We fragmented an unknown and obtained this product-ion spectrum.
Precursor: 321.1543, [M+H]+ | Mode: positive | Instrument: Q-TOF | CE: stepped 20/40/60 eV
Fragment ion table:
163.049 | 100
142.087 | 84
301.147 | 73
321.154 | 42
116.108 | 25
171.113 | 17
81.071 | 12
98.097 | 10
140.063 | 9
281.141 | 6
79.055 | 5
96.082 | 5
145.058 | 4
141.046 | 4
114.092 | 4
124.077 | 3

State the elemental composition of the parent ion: C13H20F3N4O2+. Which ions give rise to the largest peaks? 301.147 C13H19F2N4O2+; 281.141 C13H18FN4O2+; 171.113 C8H15N2O2+; 163.049 C6H6F3N2+; 142.087 C7H12NO2+; 116.108 C6H14NO+; 98.097 C6H12N+; 81.071 C6H9+. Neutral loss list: FH (hydrogen fluoride) to 301.147. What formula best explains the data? C13H19F3N4O2. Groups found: alcohol, urea, pyrrolidine, pyrazole, trifluoromethyl. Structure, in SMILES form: CC1CN(C(=O)NCc2cn(C)nc2C(F)(F)F)CC1CO.
